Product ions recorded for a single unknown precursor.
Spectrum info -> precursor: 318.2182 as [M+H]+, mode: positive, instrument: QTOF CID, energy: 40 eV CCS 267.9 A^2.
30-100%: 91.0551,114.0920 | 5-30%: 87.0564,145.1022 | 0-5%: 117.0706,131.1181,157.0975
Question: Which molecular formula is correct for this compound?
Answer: C18H27N3O2
Question: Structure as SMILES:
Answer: CC(C)C(=O)NCCNC(=O)NC(c1ccccc1)C1CCC1
